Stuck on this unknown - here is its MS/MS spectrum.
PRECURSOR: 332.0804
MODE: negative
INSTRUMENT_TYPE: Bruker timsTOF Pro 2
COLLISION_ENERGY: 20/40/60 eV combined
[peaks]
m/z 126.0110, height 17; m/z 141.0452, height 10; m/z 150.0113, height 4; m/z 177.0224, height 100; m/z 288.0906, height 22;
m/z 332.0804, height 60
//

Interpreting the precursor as [M-H]- gives M = 332.0804 + 1.0073, i.e. 333.0877 Da.
Formula: C16H16ClN3O3, -1.0 ppm, RDBE 10 (one of 72 candidates at 10 ppm).
Taking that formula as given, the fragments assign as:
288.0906 C15H15ClN3O-, loss of carbon dioxide (CO2)
177.0224 C9H6ClN2-, loss of C7H9NO3
141.0452 C9H5N2-, loss of C7H10ClNO3
Substructure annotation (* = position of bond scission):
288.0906 *C1(C)CCN(C(=O)c2ccn(-c3cccc(Cl)c3)n2)C1
177.0224 *c1ccn(-c2cccc(Cl)c2)n1
141.0452 *c1cccc(-n2ccc(*)n2)c1
Compound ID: 1-[1-(3-chlorophenyl)-1H-pyrazole-3-carbonyl]-3-methylpyrrolidine-3-carboxylic acid; molecular formula C16H16ClN3O3; SMILES CC1(C(=O)O)CCN(C(=O)c2ccn(-c3cccc(Cl)c3)n2)C1
